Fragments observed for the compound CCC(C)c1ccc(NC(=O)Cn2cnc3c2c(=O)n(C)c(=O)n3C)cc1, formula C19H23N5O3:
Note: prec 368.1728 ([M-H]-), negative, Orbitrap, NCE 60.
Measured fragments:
small: 79.0301
medium: 122.0359, 136.0516
large: 164.0339 [C6H4N4O2-], 179.0573 [C7H7N4O2-]
